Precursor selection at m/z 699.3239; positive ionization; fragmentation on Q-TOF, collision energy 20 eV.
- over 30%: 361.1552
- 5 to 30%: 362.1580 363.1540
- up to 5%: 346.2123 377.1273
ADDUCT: [2M+Na]+
FORMULA: C17H26N2O3S
FRAGMENTS: 361.1552 C17H26N2NaO3S+
RDBE: 6
